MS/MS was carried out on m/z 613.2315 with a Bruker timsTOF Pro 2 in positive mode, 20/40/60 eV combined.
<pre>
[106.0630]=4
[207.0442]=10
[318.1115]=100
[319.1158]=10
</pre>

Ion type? [2M+Na]+
Composition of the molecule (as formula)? C15H18FNO4
Annotation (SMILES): COc1ccc(CC(=O)N2CCCCC2C(=O)O)cc1F
